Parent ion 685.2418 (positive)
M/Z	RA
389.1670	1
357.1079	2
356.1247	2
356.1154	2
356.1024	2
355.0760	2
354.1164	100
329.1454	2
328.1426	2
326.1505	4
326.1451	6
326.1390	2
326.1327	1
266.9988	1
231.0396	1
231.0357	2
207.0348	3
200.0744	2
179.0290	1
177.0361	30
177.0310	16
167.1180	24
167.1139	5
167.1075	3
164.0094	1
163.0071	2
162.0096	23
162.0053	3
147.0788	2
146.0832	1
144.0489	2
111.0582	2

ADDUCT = [2M+Na]+
FORMULA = C16H18FN5S
FRAGMENTS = 354.1164 C16H18FN5NaS+; 162.0096 C5H5N3NaS+
SMILES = C=CCn1c(C)nnc1SCc1nc2cc(F)ccc2n1CC
NAME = 1-ethyl-5-fluoro-2-({[5-methyl-4-(prop-2-en-1-yl)-4H-1,2,4-triazol-3-yl]sulfanyl}methyl)-1H-1,3-benzodiazole
INSTRUMENT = Bruker timsTOF Pro 2
COLLISION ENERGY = 60 eV
CCS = 243.7
